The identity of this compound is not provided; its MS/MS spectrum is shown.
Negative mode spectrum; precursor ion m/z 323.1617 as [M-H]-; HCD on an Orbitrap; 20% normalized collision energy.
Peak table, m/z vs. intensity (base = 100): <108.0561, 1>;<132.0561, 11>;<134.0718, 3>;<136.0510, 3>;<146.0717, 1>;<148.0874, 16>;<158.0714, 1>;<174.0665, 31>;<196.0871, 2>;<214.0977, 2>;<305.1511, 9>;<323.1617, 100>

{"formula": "C17H20N6O", "smiles": "Cc1cc(NCC2CCC(c3nc(C4CC4)n[nH]3)O2)c(C#N)cn1"}
